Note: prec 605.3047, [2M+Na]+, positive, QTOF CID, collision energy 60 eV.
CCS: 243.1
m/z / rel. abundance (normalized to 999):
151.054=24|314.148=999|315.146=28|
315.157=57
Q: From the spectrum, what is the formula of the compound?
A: C15H21N3O3
Q: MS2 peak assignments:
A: 314.148 C15H21N3NaO3+
Q: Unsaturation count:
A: 7
Q: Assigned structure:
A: O=C(c1cnn2c1OCCC2)N1CCOCC12CCCC2
